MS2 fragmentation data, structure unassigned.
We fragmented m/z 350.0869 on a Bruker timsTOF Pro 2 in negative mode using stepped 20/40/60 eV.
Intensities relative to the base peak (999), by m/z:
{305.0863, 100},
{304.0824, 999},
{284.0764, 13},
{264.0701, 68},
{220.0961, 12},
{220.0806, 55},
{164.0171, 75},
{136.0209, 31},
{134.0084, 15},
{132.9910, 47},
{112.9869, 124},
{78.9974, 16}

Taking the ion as [M+HCOO]-, the neutral mass is 350.0869 - 44.9982 = 305.0887 Da.
Taking C13H17F2NO3S from the 48 candidates at 10 ppm (-3.4 ppm error, RDBE 5).
Assigned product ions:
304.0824 C13H16F2NO3S-, loss of formic acid from the adduct (CH2O2)
264.0701 C13H14NO3S-, loss of CH4F2O2
220.0806 C12H14NOS-, loss of C2H4F2O4
164.0171 C8H6NOS-, loss of C6H12F2O4
132.9910 C5H3F2S-, loss of C9H15NO5
112.9869 C5H2FS-, loss of C9H16FNO5
For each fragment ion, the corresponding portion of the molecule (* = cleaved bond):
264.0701 *C(*)c1sccc1C(=O)NCCC1(O)CCCOC1
132.9910 *c1ccsc1C(F)F
Everything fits O=C(NCCC1(O)CCCOC1)c1ccsc1C(F)F, a C13H17F2NO3S molecule.
